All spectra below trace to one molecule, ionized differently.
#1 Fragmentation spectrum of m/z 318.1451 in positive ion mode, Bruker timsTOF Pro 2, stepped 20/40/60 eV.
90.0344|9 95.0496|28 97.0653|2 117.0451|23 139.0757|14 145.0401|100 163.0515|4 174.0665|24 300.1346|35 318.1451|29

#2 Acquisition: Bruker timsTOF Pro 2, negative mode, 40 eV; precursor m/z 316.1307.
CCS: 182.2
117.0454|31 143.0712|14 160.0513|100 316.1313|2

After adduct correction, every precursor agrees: 317.1378 from 318.1451 as [M+H]+; 317.1380 from 316.1307 as [M-H]-.
{"formula": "C16H19N3O4", "fragments": "from the [M-H]- precursor, 160.0513 C8H6N3O-; 143.0712 C7H11O3-; 117.0454 C7H5N2-", "smiles": "C1(C(CNC(=O)c2cn3ccccc3n2)C(=O)O)CCOCC1"}
